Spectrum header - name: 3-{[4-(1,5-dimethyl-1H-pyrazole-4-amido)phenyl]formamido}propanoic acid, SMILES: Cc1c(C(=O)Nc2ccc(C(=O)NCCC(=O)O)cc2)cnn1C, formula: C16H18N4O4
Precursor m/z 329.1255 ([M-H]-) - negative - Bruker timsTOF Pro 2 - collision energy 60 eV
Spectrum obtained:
│ mass │ Abundance │ annotation │
│ 88.0393 │ 10 │ C3H6NO2- │
│ 92.0492 │ 100 │ C6H6N- │
│ 95.0611 │ 14 │ C5H7N2- │
│ 117.0455 │ 57 │ C7H5N2- │
│ 131.0617 │ 2 │ C8H7N2- │
│ 135.0566 │ 64 │ C7H7N2O- │
│ 147.0560 │ 3 │ C8H7N2O- │
│ 161.0360 │ 2 │ C8H5N2O2- │
Collision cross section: 191.7
